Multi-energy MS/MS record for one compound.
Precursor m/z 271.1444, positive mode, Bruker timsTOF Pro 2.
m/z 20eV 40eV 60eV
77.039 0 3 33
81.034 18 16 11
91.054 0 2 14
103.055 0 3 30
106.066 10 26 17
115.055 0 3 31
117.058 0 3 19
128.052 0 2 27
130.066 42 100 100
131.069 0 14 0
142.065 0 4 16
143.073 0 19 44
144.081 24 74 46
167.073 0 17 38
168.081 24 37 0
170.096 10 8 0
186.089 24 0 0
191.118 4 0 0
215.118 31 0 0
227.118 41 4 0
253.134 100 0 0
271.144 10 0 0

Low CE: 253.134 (C16H17N2O+) most intense. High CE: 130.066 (C9H8N+) most intense.
{"adduct": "[M+H]+", "fragments": "253.134 C16H17N2O+, 227.118 C14H15N2O+, 215.118 C13H15N2O+, 168.081 C12H10N+, 167.073 C12H9N+, 144.081 C10H10N+, 143.073 C10H9N+, 142.065 C10H8N+", "formula": "C16H18N2O2", "smiles": "C=CCNC(=O)CN(Cc1ccco1)c1ccccc1"}
